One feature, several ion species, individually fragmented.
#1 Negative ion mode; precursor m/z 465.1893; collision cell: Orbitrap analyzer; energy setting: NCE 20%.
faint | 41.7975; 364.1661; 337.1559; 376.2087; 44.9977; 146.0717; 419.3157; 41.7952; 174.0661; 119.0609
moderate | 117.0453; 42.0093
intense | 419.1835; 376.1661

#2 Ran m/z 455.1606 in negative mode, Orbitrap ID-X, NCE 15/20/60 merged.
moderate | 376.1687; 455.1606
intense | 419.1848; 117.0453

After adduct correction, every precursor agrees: 420.1911 from 465.1893 as [M+HCOO]-, 420.1912 from 455.1606 as [M+Cl]-.
Which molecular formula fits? C22H24N6O3
Key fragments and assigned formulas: from the [M+HCOO]- precursor, 419.1835 C22H23N6O3-
Which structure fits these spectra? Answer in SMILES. COc1ccc(C2C(C(=O)NCc3nnnn3-c3ccccc3)CCC(=O)N2C)cc1
